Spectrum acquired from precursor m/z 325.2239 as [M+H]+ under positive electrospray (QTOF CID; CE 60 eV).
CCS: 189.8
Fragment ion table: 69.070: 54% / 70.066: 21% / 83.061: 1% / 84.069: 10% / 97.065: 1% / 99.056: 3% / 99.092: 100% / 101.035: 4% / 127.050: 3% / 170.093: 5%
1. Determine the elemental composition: C16H28N4O3
2. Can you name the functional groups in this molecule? amide; tertiary amine; urea; piperazine
3. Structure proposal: CCCNC(=O)NC(=O)CN1CCN(C(=O)C2CCCC2)CC1
4. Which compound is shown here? 1-[2-(4-cyclopentanecarbonylpiperazin-1-yl)acetyl]-3-propylurea
